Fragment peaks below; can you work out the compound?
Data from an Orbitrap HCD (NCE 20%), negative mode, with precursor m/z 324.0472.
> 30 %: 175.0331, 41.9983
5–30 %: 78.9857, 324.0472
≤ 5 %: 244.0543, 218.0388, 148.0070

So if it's [M-H]-, the molecule itself is 324.0472 + 1.0073 = 325.0545 Da.
Tolerance 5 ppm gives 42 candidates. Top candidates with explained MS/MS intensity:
C9H19F3NO2PS2 -0.7 ppm, 100%
C11H17FNO5PS -1.3 ppm, 100%
C13H15N3O3S2 -3.1 ppm, 100%
C7H14F3N3O6S -3.3 ppm, 100%
C13H12FN3O4S +3.8 ppm, 100%
Tied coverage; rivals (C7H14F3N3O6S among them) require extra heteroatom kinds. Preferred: C13H15N3O3S2, -3.1 ppm, RDBE 8.
Top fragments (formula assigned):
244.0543 C12H10N3OS-, loss of CH4O2S
175.0331 C9H7N2S-, loss of C4H7NO3S
78.9857 CH3O2S-, loss of C12H11N3OS
41.9983 CNO-, loss of C12H14N2O2S2; cyanate
These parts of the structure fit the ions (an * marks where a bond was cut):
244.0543 *CCNC(=O)Nc1cc(-c2ccccc2)ns1
175.0331 *Nc1cc(-c2ccccc2)ns1
78.9857 *S(C)(=O)=O
Solution: 3-(2-methanesulfonylethyl)-1-(3-phenyl-1,2-thiazol-5-yl)urea (C13H15N3O3S2), SMILES CS(=O)(=O)CCNC(=O)Nc1cc(-c2ccccc2)ns1.
